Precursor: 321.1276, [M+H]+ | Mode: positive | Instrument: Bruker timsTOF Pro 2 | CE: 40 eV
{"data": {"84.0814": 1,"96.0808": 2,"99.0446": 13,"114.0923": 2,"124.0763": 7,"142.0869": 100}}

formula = C16H20N2O3S
rdbe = 8
smiles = O=C(O)C1CCCN(CC(=O)N2CCSc3ccccc32)C1
